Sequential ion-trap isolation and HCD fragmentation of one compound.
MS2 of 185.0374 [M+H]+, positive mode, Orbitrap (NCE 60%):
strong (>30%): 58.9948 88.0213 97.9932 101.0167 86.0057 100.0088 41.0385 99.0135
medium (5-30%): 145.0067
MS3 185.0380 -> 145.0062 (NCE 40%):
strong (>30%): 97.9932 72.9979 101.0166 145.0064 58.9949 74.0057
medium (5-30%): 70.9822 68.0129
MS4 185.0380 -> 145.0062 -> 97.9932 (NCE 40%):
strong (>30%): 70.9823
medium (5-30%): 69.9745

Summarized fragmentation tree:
C7H9N2O2S+ -(C3H4)-> C4H5N2O2S+ -(CH3O2)-> C3H2N2S+
1. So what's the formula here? C7H8N2O2S
2. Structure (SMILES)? OC(=O)c1cnc(NC2CC2)s1
3. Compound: 2-(cyclopropylamino)-1,3-thiazole-5-carboxylic acid
